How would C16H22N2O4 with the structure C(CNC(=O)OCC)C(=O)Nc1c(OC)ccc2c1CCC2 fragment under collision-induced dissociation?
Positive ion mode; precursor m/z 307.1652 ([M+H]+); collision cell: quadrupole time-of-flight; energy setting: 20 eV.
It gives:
MAJOR, above 30% of base peak | 144.066, 102.055
MODERATE, 5-30% | 164.107, 116.035
MINOR, below 5% | 98.024, 289.155, 200.108
